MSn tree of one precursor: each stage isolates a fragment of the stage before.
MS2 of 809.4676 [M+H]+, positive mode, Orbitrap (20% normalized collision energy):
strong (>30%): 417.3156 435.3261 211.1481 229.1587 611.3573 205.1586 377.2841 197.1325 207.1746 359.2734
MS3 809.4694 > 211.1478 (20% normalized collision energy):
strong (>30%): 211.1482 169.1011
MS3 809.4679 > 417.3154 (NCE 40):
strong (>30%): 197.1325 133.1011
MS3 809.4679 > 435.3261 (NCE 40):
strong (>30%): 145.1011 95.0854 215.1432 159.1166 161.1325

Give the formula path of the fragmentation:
C43H69O14+ -(C27H50O14)-> C16H19+
C43H69O14+ -(C13H26O12)-> C30H43O2+
What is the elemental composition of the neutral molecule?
C43H68O14
Class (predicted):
Prenol lipids / Terpene glycosides
Natural-product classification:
Terpenoids; Triterpenoids; Oleanane triterpenoids
SMILES:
CCC(C)C(=O)OC1C(O)C2(COC(C)=O)C(O)CC3(C)C(=CCC4C5(C)CCC(OC6OC(C(=O)O)C(O)C(O)C6O)C(C)(CO)C5CCC43C)C2CC1(C)C
Can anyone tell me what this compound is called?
Gymnemic acid II
Natural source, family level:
Apocynaceae
